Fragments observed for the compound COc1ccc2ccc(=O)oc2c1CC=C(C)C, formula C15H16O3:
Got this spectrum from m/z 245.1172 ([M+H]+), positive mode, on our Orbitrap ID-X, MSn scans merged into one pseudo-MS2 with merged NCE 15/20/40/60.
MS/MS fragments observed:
131.0492,"100" "C9H7O+"
189.0549,"99" "C11H9O3+"
103.0542,"63" "C8H7+"
77.0385,"62" "C6H5+"
95.0491,"28"
51.0230,"17" "C4H3+"
245.1178,"14" "C15H17O3+"
